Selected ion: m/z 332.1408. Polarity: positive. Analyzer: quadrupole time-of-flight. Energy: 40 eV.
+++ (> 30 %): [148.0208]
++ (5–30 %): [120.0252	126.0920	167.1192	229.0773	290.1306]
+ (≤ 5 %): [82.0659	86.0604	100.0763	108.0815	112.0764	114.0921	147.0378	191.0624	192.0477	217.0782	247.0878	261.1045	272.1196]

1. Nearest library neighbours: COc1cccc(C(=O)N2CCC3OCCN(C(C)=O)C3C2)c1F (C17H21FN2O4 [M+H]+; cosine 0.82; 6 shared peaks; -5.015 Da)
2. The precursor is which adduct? [M+H]+
3. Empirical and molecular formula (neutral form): C17H18FN3O3
4. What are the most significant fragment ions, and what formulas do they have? 290.1306 C15H17FN3O2+, 148.0208 C8H3FNO+, 126.0920 C7H12NO+
5. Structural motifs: amide; nitrile; benzene ring; piperidine; morpholine; aryl fluoride
6. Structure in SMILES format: CC(=O)N1CCOC2CCN(C(=O)c3ccc(F)c(C#N)c3)CC21
